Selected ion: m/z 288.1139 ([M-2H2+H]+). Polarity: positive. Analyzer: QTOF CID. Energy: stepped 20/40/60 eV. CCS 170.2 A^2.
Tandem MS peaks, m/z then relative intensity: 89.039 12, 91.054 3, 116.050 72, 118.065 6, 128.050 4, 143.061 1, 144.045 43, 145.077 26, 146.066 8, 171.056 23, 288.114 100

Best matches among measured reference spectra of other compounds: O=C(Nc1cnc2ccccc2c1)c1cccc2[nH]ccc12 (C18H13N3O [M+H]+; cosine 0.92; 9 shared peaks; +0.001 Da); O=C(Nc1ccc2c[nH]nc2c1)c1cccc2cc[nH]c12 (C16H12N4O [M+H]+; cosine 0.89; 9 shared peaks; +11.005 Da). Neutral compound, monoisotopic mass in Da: 291.1383. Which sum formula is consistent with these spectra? C15H18FN3O2. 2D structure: COCC1(C(N)=O)CCCN1Cc1ccc(C#N)c(F)c1.
